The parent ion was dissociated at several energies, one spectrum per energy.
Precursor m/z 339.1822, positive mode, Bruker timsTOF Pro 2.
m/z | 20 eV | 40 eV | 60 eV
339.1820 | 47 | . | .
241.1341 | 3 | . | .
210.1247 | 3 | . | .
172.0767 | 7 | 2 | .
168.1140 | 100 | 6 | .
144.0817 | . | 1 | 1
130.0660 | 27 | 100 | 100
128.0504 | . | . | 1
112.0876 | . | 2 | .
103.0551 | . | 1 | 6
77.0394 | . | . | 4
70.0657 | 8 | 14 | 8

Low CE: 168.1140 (C8H14N3O+) most intense. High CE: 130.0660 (C9H8N+) most intense.
adduct	[M+H]+
fragments	168.1140 C8H14N3O+, 130.0660 C9H8N+, 70.0657 C4H8N+
formula	C19H22N4O2
smiles	c1ccc2[nH]cc(CCC(=O)N3CCCC3c3noc(CC)n3)c2c1
